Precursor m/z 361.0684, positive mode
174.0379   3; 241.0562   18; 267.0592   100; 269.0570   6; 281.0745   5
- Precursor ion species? [M+H]+
- Which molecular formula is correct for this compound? C17H16N2O3S2
- What's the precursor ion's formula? C17H17N2O3S2+
- Annotated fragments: 281.0745 C16H13N2OS+; 267.0592 C15H11N2OS+; 241.0562 C14H11NOS+
- Inferred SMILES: CC1Cc2cc(-c3csc(-c4ccco4)n3)ccc2N1S(C)(=O)=O
- Instrument: Bruker timsTOF Pro 2
- CE: 40 eV
- CCS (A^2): 186.4
